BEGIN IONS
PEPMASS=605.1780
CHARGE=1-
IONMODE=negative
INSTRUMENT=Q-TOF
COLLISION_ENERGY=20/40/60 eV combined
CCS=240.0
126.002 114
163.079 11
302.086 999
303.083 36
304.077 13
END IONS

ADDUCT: [2M-H]-
FORMULA: C16H17NO3S
SMILES: Cc1ccccc1CC(CNC(=O)c1cccs1)C(=O)O
